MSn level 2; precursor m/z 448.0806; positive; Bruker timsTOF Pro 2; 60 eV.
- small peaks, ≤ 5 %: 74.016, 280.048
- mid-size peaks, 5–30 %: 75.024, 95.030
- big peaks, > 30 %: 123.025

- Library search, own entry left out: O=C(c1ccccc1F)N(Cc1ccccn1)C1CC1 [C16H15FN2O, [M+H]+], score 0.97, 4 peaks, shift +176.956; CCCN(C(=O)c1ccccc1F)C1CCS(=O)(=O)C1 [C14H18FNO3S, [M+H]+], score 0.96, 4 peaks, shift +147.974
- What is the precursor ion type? [M+H]+
- Formula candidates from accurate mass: C18H18ClF3N3O3P (+1.5 ppm), C14H20F2NO11P (-2.0 ppm), C20H18FN3O4S2 (+2.3 ppm), C19H21F3NO2PS2 (+6.7 ppm), C14H15F2N7O6S (-8.8 ppm); 316 CHNOPSFCl formulas within 10 ppm
- Formula: C20H18FN3O4S2
- Precursor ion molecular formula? C20H19FN3O4S2+
- Assign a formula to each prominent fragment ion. 95.030 C6H4F+
- Double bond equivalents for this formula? 13
- SMILES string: S(=O)(=O)(c1ccc(-c2csc(NC(=O)c3ccccc3F)n2)cc1)N1CCOCC1
